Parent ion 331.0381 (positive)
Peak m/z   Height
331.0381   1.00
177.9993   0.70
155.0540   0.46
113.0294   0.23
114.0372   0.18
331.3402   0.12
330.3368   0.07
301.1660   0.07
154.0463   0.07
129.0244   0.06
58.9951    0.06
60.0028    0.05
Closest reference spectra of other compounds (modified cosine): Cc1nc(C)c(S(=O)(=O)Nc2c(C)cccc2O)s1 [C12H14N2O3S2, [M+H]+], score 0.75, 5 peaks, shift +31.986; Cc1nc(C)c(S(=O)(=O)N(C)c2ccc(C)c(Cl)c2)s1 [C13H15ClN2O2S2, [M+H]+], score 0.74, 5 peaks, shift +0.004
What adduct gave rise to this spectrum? [M+H]+
Computed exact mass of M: 330.0308
Formula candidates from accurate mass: C13H12F2N2O2S2 (0.0 ppm), C9H9F3N2O8 (-0.8 ppm), C10H11ClN6O3S (+1.9 ppm), C14H8FN4O3P (-3.0 ppm), C6H15ClF3N4O2PS (+4.3 ppm); 57 CHNOPSFCl formulas within 5 ppm
Formula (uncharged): C13H12F2N2O2S2
Precursor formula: C13H13F2N2O2S2+
Structural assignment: Cc1nc(C)c(S(=O)(=O)N2CCc3c(F)cc(F)cc32)s1
Instrument: Orbitrap ID-X
CE: NCE 20
